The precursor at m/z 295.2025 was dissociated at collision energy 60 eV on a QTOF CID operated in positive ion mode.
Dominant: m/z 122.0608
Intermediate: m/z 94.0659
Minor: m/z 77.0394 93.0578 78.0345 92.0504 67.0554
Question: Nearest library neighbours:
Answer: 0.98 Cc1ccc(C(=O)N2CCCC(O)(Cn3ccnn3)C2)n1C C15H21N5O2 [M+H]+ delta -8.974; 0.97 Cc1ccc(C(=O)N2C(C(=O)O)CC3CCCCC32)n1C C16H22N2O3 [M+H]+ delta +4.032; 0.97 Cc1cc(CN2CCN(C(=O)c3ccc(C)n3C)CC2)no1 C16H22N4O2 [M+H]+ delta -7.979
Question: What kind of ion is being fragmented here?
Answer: [M+H]+
Question: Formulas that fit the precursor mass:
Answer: C16H26N2O3 (+3.0 ppm), C9H23FN8O2 (+8.2 ppm), C13H30N2O3S (-8.5 ppm), C11H24F2N6O (-9.3 ppm); 14 CHNOPSFCl formulas within 10 ppm
Question: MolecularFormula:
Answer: C16H26N2O3
Question: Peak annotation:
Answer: 122.0608 C7H8NO+; 94.0659 C6H8N+; 93.0578 C6H7N+; 77.0394 C6H5+
Question: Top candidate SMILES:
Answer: C(NC(=O)c1ccc(C)n1C)C1(O)CC(OCC)C1(C)C
